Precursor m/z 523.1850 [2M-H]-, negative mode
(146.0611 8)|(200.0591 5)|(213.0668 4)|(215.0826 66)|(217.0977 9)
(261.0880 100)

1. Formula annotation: C13H14N2O4
2. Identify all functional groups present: carboxylic acid, amide, lactam, benzene ring
3. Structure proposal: c1cc2c(cc1C(=O)N(C)CC(=O)O)CCC(=O)N2
4. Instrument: Bruker timsTOF Pro 2
5. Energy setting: 20/40/60 eV combined
6. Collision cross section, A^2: 210.2
